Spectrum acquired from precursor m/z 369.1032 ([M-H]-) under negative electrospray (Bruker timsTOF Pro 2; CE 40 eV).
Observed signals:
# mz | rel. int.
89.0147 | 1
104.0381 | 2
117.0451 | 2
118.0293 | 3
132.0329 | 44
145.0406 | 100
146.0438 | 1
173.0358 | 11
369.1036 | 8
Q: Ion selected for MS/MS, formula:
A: C18H17N4O3S-
Q: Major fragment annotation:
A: 173.0358 C9H5N2O2-, 145.0406 C8H5N2O-, 132.0329 C7H4N2O-
Q: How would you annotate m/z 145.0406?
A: C8H5N2O-
Q: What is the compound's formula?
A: C18H18N4O3S
Q: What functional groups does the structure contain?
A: amide, nitrile, pyridine, piperazine, thiophene
Q: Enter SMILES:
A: O=C(c1cccs1)N1CCN(C(=O)Cn2ccc(C)c(C#N)c2=O)CC1
Q: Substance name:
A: 4-methyl-2-oxo-1-{2-oxo-2-[4-(thiophene-2-carbonyl)piperazin-1-yl]ethyl}-1,2-dihydropyridine-3-carbonitrile
